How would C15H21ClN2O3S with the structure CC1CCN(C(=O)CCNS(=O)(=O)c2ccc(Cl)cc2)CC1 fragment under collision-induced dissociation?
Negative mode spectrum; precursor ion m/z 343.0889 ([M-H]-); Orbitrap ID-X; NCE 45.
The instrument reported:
Tall [30-100%] at m/z 189.9724 [C6H5ClNO2S-] 140.1072 [C8H14NO-].
Medium [5-30%] at m/z 126.0108 174.9617 [C6H4ClO2S-] 301.0775 [C13H18ClN2O2S-].
Short [0-5%] at m/z 343.0879 [C15H20ClN2O3S-] 41.0027 [C2HO-] 307.0661.
